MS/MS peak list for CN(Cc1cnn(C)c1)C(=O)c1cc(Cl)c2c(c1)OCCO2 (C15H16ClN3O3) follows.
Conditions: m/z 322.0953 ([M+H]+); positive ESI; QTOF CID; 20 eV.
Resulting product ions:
95.0608(52%) [C5H7N2+]
183.0210(11%) [C9H8ClO2+]
197.0006(100%) [C9H6ClO3+]
240.0429(3%) [C11H11ClNO3+]
322.0958(18%) [C15H17ClN3O3+]
